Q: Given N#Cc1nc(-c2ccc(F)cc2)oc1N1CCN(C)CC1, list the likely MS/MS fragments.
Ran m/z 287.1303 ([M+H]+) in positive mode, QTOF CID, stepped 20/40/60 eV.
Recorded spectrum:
Mass|Height|assignment
287.131|1.00|C15H16FN4O+
159.036|0.50|C9H4FN2+
107.030|0.47|
99.092|0.14|C5H11N2+
187.031|0.12|C10H4FN2O+
98.084|0.04|C5H10N2+
260.120|0.04|C14H15FN3O+
123.025|0.04|
244.089|0.04|C13H11FN3O+
272.107|0.03|C14H13FN4O+
134.041|0.03|C8H5FN+
127.087|0.03|
CCS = 172.1
